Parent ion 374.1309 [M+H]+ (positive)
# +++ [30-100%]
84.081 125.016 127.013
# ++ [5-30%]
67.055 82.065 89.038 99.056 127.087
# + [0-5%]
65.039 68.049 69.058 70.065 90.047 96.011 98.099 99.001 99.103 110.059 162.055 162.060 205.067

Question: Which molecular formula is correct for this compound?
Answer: C16H24ClN3O3S
Question: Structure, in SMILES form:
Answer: CCN(C1CCN(C(=O)NCc2ccccc2Cl)CC1)S(C)(=O)=O
Question: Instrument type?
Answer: Bruker timsTOF Pro 2
Question: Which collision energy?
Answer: 60 eV
Question: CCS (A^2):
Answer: 175.4
